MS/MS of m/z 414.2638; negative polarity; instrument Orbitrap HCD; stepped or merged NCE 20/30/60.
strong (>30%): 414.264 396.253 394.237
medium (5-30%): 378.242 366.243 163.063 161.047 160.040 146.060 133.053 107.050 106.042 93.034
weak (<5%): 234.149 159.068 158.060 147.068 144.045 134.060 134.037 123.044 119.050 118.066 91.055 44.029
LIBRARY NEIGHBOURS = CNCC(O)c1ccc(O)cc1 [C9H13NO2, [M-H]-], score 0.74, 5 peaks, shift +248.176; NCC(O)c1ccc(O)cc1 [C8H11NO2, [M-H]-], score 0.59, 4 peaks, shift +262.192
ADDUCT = [M-H]-
FORMULA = C25H37NO4
PRECURSOR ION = C25H36NO4-
FRAGMENTS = 396.253 C25H34NO3-, 366.243 C24H32NO2-, 133.053 C8H7NO-
CLASS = Benzyl alcohols
SMILES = OCc1cc(C(O)CNCCCCCCOCCCCc2ccccc2)ccc1O
NAME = salmeterol
